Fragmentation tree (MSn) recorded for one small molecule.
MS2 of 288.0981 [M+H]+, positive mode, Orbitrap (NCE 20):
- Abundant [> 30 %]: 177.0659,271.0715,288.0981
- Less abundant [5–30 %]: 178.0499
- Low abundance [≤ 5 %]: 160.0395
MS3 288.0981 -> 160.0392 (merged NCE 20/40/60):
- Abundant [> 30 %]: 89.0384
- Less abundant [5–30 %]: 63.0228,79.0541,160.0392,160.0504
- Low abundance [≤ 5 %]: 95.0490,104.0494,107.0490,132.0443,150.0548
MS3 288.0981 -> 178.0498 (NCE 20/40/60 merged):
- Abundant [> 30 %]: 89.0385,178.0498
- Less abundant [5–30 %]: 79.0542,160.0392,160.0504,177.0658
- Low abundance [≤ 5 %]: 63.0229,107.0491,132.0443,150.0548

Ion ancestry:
C14H14N3O4+ -(C5H8N2O2)-> C9H6NO2+
{"formula": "C14H13N3O4", "smiles": "NCc1cccc2c1C(=O)N(C1CCC(=O)NC1=O)C2=O", "name": "4-(aminomethyl)-2-(2,6-dioxopiperidin-3-yl)isoindoline-1,3-dione"}
